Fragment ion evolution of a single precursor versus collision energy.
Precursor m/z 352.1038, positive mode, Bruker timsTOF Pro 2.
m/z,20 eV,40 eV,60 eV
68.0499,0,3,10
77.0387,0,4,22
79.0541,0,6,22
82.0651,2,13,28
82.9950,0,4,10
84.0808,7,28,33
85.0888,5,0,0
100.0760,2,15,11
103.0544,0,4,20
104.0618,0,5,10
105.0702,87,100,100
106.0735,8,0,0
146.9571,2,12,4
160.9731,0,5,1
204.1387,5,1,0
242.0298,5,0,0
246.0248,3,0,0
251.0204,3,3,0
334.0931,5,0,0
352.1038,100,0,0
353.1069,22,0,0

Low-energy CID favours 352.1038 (C17H22NO3S2+), whereas high-energy CID favours 105.0702 (C8H9+).
In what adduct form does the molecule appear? [M+H]+
Top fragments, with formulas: 146.9571 C4H3O2S2+; 105.0702 C8H9+; 104.0618 C8H8+; 103.0544 C8H7+; 100.0760 C5H10NO+; 84.0808 C5H10N+; 82.9950 C4H3S+; 82.0651 C5H8N+
State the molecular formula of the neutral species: C17H21NO3S2
Structure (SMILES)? Cc1ccccc1COC1CCN(S(=O)(=O)c2ccsc2)CC1
What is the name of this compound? 4-[(2-methylphenyl)methoxy]-1-(thiophene-3-sulfonyl)piperidine
